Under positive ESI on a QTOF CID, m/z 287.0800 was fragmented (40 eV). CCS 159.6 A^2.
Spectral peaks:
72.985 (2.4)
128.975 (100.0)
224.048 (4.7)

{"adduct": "[M+H]+", "formula": "C12H15ClN2O4", "smiles": "O=C(c1ccc(Cl)o1)N1CCCC(O)(CC(N)=O)C1"}
